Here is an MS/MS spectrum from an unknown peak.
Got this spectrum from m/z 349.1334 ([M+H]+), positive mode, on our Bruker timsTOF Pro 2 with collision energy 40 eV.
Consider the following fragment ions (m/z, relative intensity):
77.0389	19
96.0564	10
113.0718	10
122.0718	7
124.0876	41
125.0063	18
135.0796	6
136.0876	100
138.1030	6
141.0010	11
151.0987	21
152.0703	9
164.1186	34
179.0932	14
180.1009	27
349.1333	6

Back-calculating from [M+H]+, 349.1334 - 1.0073 yields a neutral mass of 348.1261 Da.
86 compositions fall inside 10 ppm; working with C16H20N4O3S (+1.5 ppm; RDBE 9).
Breaking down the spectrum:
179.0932 C8H11N4O+, loss of C8H10O2S
164.1186 C9H14N3+, loss of C7H7NO3S
151.0987 C7H11N4+, loss of C9H10O3S
141.0010 C6H5O2S+, loss of C10H16N4O
136.0876 C7H10N3+, loss of C9H11NO3S
125.0063 C6H5OS+, loss of C10H16N4O2
124.0876 C6H10N3+, loss of C10H11NO3S
113.0718 C5H9N2O+, loss of C11H12N2O2S
77.0389 C6H5+, loss of C10H16N4O3S; phenyl
Give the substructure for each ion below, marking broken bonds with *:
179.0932 *NC1CCCN(c2ccnn2*)C1=O
141.0010 *S(=O)(=O)c1ccccc1
136.0876 *CCN(*)c1ccnn1CC
124.0876 *CN(*)c1ccnn1CC
On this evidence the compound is N-[1-(1-ethyl-1H-pyrazol-5-yl)-2-oxopiperidin-3-yl]benzenesulfonamide (C16H20N4O3S), SMILES C1CC(NS(=O)(=O)c2ccccc2)C(=O)N(c2ccnn2CC)C1.
